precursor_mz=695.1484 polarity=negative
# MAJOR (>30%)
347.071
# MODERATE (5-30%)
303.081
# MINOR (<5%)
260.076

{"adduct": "[2M-H]-", "formula": "C16H16N2O5S", "fragments": "347.071 C16H15N2O5S-", "smiles": "Cc1cc(C(N)=O)ccc1NS(=O)(=O)c1ccc(C(=O)O)c(C)c1", "instrument": "Bruker timsTOF Pro 2", "collision_energy": "40 eV", "ccs": "243.6"}
